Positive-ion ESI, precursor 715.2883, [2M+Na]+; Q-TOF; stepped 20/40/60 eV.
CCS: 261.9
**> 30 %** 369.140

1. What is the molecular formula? C16H21F3N2O3
2. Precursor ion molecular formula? C32H42F6N4NaO6+
3. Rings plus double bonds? 6
